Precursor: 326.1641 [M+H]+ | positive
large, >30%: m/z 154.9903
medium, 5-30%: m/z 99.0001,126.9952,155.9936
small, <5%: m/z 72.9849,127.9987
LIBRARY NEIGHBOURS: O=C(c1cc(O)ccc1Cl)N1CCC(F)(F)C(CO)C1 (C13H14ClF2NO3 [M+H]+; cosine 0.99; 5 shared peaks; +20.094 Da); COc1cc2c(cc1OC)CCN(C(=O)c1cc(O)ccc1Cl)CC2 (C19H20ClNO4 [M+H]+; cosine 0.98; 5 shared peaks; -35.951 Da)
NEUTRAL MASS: 325.1557
FORMULA: C16H24ClN3O2
PRECURSOR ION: C16H25ClN3O2+
FRAGMENTS: 154.9903 C7H4ClO2+; 126.9952 C6H4ClO+; 99.0001 C5H4Cl+
RDBE: 6
SMILES: CC(CCN1CCN(C)CC1)NC(=O)c1cc(O)ccc1Cl
INSTRUMENT: Bruker timsTOF Pro 2
COLLISION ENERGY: 60 eV
CCS: 177.0
